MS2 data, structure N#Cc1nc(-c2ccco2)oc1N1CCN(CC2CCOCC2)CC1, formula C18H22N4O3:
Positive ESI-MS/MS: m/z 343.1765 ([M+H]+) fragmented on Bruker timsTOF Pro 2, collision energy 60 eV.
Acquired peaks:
77.040:4.5, 79.055:9.7, 81.071:13.0, 94.030:4.5, 95.013:11.8, 97.077:7.6, 99.082:13.7, 103.030:3.3, 105.046:3.3, 131.025:100.0, 133.040:3.6, 149.083:5.7, 159.020:8.7, 174.067:4.4, 201.078:3.4
Ion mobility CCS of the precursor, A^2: 188.9
